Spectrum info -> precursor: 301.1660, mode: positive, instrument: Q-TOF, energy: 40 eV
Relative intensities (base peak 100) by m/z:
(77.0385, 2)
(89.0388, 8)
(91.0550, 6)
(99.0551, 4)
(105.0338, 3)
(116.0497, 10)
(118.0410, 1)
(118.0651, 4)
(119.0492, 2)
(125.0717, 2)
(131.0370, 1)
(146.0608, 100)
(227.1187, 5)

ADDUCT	[M+H]+
FORMULA	C16H20N4O2
SMILES	CN1C(=O)NC2CN(Cc3ccc(C#N)c(OC)c3)CCC21
NAME	4-{[(3aR,7aS)-1-methyl-2-oxo-octahydro-1H-imidazo[4,5-c]pyridin-5-yl]methyl}-2-methoxybenzonitrile
